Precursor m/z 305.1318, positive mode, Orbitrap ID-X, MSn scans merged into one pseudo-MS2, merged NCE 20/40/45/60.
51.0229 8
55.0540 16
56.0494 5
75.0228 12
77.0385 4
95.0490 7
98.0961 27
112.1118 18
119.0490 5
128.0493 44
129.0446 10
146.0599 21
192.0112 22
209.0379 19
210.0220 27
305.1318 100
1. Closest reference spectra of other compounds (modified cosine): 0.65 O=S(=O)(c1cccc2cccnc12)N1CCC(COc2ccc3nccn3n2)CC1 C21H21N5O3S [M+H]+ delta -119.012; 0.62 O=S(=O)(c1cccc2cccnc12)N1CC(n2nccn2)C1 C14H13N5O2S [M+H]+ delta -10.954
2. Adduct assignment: [M+H]+
3. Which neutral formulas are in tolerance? C16H20N2O2S (-0.1 ppm), C11H21ClN6S (+2.7 ppm), C11H20F4N2OS (+4.2 ppm), C11H15F3N6O (-4.7 ppm); 23 CHNOPSFCl formulas within 5 ppm
4. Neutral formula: C16H20N2O2S
5. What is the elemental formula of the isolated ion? C16H21N2O2S+
6. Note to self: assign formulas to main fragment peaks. 192.0112 C9H6NO2S+, 128.0493 C9H6N+, 98.0961 C6H12N+
7. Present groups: sulfonamide; benzene ring; pyridine; piperidine
8. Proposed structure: c1ccc2cccnc2c1S(=O)(=O)N1C(C)CCCC1C
